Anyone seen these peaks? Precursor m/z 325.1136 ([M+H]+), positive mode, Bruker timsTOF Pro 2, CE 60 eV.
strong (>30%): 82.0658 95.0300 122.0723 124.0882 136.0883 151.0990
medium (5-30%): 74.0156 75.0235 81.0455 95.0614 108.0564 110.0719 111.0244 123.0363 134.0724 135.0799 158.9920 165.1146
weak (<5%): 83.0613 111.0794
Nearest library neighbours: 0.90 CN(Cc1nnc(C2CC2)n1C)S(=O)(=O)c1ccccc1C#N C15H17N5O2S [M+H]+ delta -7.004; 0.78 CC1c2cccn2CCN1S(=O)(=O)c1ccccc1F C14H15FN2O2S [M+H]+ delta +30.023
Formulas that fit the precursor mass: C14H17FN4O2S (+2.2 ppm), C8H19F3N4O4S (-4.9 ppm), C15H18FN2O3P (+7.5 ppm); 64 CHNOPSFCl formulas within 10 ppm
Identify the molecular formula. C14H17FN4O2S
Compound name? N-[(5-cyclopropyl-4-methyl-4H-1,2,4-triazol-3-yl)methyl]-2-fluoro-N-methylbenzene-1-sulfonamide
Structure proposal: C(c1nnc(C2CC2)n1C)N(C)S(=O)(=O)c1ccccc1F
